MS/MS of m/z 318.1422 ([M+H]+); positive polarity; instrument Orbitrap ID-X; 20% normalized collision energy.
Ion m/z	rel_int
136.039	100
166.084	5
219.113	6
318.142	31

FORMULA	C14H18F3N3O2
SMILES	c1cc(=O)n(C)cc1C(=O)NC1CCN(CC(F)(F)F)CC1
